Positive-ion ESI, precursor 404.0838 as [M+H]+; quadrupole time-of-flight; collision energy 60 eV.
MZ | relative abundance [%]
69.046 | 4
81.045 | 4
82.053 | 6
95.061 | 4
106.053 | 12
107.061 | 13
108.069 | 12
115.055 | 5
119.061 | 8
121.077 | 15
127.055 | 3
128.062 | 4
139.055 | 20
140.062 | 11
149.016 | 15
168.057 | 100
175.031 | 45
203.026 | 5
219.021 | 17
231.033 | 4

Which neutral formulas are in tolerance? C19H18ClN3O3S (+1.9 ppm), C20H11ClFN7 (+4.2 ppm), C15H16F2N3O6P (+5.1 ppm), C24H18ClNOS (-8.0 ppm); 203 CHNOPSFCl formulas within 10 ppm. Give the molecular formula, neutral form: C19H18ClN3O3S. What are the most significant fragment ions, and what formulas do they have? 175.031 C11H8Cl+; 139.055 C11H7+; 121.077 C7H9N2+; 108.069 C6H8N2+; 107.061 C6H7N2+. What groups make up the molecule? sulfonamide, benzene ring, pyrrolidine, imidazole, aryl chloride. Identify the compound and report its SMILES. O=S(=O)(c1ccc(Oc2ccccc2Cl)cc1)N1CCCC1c1ncc[nH]1.
